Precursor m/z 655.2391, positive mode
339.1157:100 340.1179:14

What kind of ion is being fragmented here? [2M+Na]+
Suggest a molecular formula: C17H20N2O2S
MS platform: Bruker timsTOF Pro 2
Collision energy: 20/40/60 eV combined
Collision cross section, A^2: 241.0
